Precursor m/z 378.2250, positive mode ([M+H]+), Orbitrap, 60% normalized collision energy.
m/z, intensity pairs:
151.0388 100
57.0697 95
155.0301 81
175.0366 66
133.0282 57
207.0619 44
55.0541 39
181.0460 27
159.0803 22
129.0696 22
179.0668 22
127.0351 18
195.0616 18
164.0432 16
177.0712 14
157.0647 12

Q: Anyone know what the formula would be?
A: C19H30F3NO3
Q: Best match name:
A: Amiselimod
Q: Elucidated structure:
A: CCCCCCCOc1ccc(CCC(N)(CO)CO)cc1C(F)(F)F
